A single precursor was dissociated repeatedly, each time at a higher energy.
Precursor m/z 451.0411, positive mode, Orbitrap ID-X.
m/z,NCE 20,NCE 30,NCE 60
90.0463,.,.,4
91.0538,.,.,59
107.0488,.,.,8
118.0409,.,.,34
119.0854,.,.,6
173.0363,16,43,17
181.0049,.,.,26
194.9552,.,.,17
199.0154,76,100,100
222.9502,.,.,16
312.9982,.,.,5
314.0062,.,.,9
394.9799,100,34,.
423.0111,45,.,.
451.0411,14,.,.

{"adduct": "[M+H]+", "fragments": "423.0111 C17H17BrN2O4P+, 394.9799 C15H13BrN2O4P+, 222.9502 C8H4BrN2O+, 194.9552 C7H4BrN2+, 91.0538 C7H7+", "formula": "C19H20BrN2O4P", "name": "Ibrolipim", "smiles": "CCOP(=O)(Cc1ccc(C(=O)Nc2ccc(Br)cc2C#N)cc1)OCC"}
